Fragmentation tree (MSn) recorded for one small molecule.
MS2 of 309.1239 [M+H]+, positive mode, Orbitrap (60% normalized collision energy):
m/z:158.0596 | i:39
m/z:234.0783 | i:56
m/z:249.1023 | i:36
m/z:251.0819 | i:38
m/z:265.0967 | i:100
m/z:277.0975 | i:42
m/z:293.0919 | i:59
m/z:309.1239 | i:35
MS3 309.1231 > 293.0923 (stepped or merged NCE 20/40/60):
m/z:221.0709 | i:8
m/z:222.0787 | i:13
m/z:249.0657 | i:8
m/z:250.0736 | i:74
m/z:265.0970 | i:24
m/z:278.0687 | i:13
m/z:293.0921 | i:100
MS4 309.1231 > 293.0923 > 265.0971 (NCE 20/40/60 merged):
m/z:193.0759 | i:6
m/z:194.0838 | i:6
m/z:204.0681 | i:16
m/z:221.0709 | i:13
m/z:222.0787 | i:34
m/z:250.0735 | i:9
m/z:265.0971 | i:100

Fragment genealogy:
C18H17N2O3+ -(CH4)-> C17H13N2O3+ -(CO)-> C16H13N2O2+
{"formula": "C18H16N2O3", "name": "5-methoxy-2-[5-(4-methoxyphenyl)pyrimidin-4-yl]phenol", "smiles": "COc1ccc(-c2cncnc2-c2ccc(OC)cc2O)cc1"}
